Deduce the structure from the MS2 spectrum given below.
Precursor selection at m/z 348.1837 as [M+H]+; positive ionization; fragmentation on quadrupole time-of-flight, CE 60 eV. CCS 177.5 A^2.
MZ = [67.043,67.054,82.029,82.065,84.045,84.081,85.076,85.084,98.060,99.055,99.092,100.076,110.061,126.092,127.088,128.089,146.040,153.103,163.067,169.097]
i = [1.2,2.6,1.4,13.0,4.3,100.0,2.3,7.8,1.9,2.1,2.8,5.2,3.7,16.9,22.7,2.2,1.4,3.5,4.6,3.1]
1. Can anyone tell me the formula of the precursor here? C17H23FN5O2+
2. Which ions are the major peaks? 127.088 C6H11N2O+, 126.092 C7H12NO+, 84.081 C5H10N+
3. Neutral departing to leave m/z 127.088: C11H12FN3O
4. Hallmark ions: 84.081 = tetrahydropyridinium (piperidine type)
5. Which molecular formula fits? C17H22FN5O2
6. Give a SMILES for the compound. N(CCNc1cccc(F)c1C#N)C(=O)N1CCCC(NC(C)=O)C1
7. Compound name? N-{2-[(2-cyano-3-fluorophenyl)amino]ethyl}-3-acetamidopiperidine-1-carboxamide
